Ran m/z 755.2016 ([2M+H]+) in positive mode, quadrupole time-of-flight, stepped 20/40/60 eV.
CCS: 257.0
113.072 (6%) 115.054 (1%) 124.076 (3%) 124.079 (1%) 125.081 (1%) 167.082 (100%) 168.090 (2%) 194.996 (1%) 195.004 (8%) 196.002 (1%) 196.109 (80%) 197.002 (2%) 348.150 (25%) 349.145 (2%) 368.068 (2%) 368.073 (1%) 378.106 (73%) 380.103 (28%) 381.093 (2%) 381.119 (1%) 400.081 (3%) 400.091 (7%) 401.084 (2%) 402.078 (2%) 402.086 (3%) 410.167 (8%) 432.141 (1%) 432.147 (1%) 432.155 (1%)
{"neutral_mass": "377.0965", "formula": "C18H20ClN3O2S", "fragments": "196.109 C9H14N3O2+, 167.082 C8H11N2O2+, 113.072 C5H9N2O+", "smiles": "Cc1c(CNC(=O)N2CCC3(CNC(=O)C3)C2)sc2ccc(Cl)cc12"}
